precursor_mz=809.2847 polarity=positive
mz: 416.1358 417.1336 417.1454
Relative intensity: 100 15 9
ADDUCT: [2M+Na]+
FORMULA: C17H23N5O4S
INSTRUMENT: Bruker timsTOF Pro 2
COLLISION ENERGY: 20 eV
CCS: 285.0
